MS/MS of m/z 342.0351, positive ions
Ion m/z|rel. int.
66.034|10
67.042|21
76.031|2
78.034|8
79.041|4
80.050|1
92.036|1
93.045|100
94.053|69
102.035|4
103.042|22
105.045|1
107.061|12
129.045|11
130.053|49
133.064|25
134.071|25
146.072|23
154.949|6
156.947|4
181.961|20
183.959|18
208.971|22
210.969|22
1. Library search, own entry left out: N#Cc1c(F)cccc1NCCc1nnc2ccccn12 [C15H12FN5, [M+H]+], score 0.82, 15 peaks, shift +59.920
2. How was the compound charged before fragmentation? [M+H]+
3. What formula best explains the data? C15H12BrN5
4. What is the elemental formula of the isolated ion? C15H13BrN5+
5. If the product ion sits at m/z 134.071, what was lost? C8H5BrN2
6. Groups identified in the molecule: aniline nitrogen; nitrile; benzene ring; pyridine; aryl bromide
7. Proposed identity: 5-bromo-2-[(2-{[1,2,4]triazolo[4,3-a]pyridin-3-yl}ethyl)amino]benzonitrile
8. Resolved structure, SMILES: N#Cc1cc(Br)ccc1NCCc1nnc2ccccn12
9. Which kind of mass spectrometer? Bruker timsTOF Pro 2
10. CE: 60 eV
11. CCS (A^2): 168.0
